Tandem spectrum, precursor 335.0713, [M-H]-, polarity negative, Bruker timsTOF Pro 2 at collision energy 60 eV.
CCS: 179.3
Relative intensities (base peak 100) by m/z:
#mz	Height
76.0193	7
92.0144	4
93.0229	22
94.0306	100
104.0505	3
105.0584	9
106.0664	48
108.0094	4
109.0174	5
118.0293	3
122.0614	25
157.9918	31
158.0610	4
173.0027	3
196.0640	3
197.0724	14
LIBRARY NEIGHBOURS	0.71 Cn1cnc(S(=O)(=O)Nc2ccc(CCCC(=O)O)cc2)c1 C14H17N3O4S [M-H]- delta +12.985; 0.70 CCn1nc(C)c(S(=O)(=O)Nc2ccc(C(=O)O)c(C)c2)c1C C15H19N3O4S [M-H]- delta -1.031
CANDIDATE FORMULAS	C15H16N2O5S (+1.7 ppm), C16H17FN2OS2 (+5.8 ppm), C16H17O6P (+6.8 ppm); 103 CHNOPSFCl formulas within 10 ppm
FORMULA	C15H16N2O5S
PRECURSOR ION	C15H15N2O5S-
FRAGMENTS	157.9918 C5H4NO3S-; 122.0614 C7H8NO-; 106.0664 C7H8N-; 94.0306 C5H4NO-; 93.0229 C5H3NO-
RDBE	9
GROUPS	carboxylic acid; aniline nitrogen; sulfonamide; benzene ring; pyridine
SMILES	CCOc1ccc(S(=O)(=O)Nc2ccc(C)c(C(=O)O)c2)cn1
